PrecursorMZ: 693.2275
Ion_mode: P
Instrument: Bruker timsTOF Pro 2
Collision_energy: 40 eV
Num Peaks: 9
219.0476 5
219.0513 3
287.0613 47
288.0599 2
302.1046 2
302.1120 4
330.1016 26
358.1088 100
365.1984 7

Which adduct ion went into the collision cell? [2M+Na]+
Proposed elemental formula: C15H15F2N5O2
Major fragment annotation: 219.0476 C10H5F2N4+
Functional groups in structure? amide, lactam, benzene ring, aryl fluoride
Translate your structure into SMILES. c1cc(F)c(N2CCC(n3cc(C(=O)N(C)C)nn3)C2=O)c(F)c1
